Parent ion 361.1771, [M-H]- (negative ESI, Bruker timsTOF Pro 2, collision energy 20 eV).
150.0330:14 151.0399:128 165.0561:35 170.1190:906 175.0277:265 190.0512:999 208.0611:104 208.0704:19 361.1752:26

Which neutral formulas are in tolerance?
C19H26N2O5 (+0.6 ppm), C16H27FN2O6 (-2.6 ppm), C12H24ClFN10 (-3.9 ppm), C19H29ClF2O2 (+5.4 ppm); 57 CHNOPSFCl formulas within 10 ppm
What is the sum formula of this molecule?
C19H26N2O5
Elucidated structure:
COc1ccc(C(=O)NCC(=O)OCC(=O)NC2CCCCC2C)cc1
